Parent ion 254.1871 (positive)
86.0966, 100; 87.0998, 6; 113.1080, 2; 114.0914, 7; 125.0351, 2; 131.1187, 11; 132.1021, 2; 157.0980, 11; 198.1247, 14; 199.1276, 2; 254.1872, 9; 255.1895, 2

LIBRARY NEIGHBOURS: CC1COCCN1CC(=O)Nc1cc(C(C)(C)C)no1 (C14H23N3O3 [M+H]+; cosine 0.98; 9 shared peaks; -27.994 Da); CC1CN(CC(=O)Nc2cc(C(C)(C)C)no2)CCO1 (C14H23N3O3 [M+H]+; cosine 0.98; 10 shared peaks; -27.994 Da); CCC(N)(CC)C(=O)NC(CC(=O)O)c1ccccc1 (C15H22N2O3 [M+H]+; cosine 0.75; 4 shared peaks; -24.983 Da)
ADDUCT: [M+H]+
NEUTRAL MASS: 253.1790
CANDIDATE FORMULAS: C10H24FN3O3 (-1.4 ppm), C13H23N3O2 (+3.1 ppm), C8H24ClN7 (+6.5 ppm)
FORMULA: C13H23N3O2
SMILES: CCN(CC)CC(=O)Nc1cc(C(C)(C)C)no1
INSTRUMENT: Bruker timsTOF Pro 2
COLLISION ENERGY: 20/40/60 eV combined
CCS: 167.5
